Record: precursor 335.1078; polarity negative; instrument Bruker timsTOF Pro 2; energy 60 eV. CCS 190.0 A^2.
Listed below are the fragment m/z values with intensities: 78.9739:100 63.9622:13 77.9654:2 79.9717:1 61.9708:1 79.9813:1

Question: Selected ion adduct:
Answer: [M-H]-
Question: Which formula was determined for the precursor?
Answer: C16H19N2O4S-
Question: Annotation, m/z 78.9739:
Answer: HNO2S-
Question: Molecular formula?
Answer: C16H20N2O4S
Question: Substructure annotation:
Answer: amide, sulfonamide, benzene ring, furan
Question: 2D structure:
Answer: C(NC(=O)c1c(C)oc(C)c1C)c1ccc(CS(N)(=O)=O)cc1
Question: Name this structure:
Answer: 2,4,5-trimethyl-N-{[4-(sulfamoylmethyl)phenyl]methyl}furan-3-carboxamide
